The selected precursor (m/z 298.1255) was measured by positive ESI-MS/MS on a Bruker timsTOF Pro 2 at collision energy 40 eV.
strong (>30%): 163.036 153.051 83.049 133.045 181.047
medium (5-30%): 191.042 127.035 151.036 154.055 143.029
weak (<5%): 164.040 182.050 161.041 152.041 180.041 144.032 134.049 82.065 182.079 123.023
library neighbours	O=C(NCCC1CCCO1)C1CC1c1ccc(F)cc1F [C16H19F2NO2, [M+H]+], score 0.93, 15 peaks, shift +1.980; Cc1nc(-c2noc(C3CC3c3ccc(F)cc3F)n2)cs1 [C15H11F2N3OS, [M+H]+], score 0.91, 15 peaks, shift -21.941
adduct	[M+H]+
neutral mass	297.1176
candidate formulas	C15H17F2NO3 (+1.9 ppm), C12H22Cl2FN3 (+2.5 ppm), C9H19N3O8 (+3.4 ppm), C8H14F3N7O2 (+7.1 ppm), C9H20ClN5O4 (-7.3 ppm); 27 CHNOPSFCl formulas within 10 ppm
formula	C15H17F2NO3
fragments	181.047 C10H7F2O+, 163.036 C10H5F2+, 153.051 C9H7F2+, 151.036 C9H5F2+, 143.029 C10H4F+, 127.035 C7H5F2+, 83.049 C5H7O+
smiles	O=C(NCC1(O)CCOC1)C1CC1c1ccc(F)c(F)c1
name	2-(3,4-difluorophenyl)-N-[(3-hydroxyoxolan-3-yl)methyl]cyclopropane-1-carboxamide
